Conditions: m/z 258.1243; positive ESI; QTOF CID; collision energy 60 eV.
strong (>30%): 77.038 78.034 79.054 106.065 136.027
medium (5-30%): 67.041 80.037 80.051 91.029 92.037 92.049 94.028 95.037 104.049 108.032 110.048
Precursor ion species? [M+H]+. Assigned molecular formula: C14H15N3O2. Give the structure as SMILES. COc1ncccc1NC(=O)c1cccn1C1CC1.
